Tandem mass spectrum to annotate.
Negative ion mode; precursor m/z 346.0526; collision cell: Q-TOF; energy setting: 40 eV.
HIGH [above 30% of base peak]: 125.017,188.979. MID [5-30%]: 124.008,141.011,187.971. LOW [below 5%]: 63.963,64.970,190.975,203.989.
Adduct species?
[M-H]-
Exact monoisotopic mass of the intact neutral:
347.0594
Formula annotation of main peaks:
203.989 C7H7ClNO2S-, 188.979 C7H6ClO2S-, 187.971 C7H5ClO2S-, 125.017 C7H6Cl-
What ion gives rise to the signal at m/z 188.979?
C7H6ClO2S-
Which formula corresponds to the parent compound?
C14H18ClNO5S
Calc. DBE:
6
Key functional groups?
carboxylic acid, methoxy, sulfonamide, benzene ring, pyrrolidine, aryl chloride
Elucidated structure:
COCC1(C(=O)O)CCCN1S(=O)(=O)c1ccc(Cl)c(C)c1
